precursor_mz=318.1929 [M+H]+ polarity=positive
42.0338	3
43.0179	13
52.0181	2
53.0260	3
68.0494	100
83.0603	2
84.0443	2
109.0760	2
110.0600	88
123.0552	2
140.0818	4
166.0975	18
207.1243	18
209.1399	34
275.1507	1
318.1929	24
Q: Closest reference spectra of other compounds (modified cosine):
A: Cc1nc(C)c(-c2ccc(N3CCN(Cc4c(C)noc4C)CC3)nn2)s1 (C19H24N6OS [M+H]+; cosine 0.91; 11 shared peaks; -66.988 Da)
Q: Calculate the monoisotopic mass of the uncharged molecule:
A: 317.1852
Q: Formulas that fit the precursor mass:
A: C16H23N5O2 (+1.4 ppm), C13H24FN5O3 (-2.2 ppm), C16H31NOS2 (+2.9 ppm), C13H27ClF3N3 (+3.4 ppm), C15H28ClN3O2 (-4.4 ppm); 9 CHNOPSFCl formulas within 5 ppm
Q: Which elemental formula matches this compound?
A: C16H23N5O2
Q: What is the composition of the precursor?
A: C16H24N5O2+
Q: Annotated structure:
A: Cc1onc(C)c1CN1CCN(c2nc(C)cc(OC)n2)CC1
Q: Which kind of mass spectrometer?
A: Orbitrap ID-X, MSn scans merged into one pseudo-MS2
Q: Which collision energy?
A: merged NCE 20/30/40/60
